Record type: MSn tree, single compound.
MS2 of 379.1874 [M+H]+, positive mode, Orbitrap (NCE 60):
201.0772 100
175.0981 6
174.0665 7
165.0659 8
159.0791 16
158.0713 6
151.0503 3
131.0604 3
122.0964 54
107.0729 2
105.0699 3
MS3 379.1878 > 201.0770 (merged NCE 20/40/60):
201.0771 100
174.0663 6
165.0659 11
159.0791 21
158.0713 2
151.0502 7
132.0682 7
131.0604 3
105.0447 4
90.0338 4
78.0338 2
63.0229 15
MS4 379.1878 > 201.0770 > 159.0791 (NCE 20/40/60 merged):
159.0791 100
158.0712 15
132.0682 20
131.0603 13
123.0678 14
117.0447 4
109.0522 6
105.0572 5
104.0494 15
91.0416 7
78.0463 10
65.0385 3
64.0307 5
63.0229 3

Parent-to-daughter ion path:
C20H23N6O2+ -(C10H14N2O)-> C10H9N4O+ -(CNO)-> C9H9N3+
1. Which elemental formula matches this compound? C20H22N6O2
2. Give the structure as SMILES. c1(C)cccc(C)c1NC(=O)CNC(=O)NCc1ccnc(-n2ccnc2)c1
